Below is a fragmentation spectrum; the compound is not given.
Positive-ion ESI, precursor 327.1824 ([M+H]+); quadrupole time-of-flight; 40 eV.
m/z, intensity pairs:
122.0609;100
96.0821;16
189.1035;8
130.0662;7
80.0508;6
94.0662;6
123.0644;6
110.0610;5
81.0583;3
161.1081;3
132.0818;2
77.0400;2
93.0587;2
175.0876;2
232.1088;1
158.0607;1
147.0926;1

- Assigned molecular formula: C18H22N4O2
- Which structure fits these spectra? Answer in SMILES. Cc1ccn(C)c1C(=O)NCC1CC(=O)N(C)C1c1ccncc1
